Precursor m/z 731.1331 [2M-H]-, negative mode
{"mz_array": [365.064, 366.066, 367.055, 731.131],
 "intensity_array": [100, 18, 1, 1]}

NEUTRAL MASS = 366.0708
FORMULA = C16H18N2O4S2
PRECURSOR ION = C32H35N4O8S4-
FRAGMENTS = 365.064 C16H17N2O4S2-
RDBE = 9
INSTRUMENT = Bruker timsTOF Pro 2
COLLISION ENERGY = 20 eV
CCS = 246.1
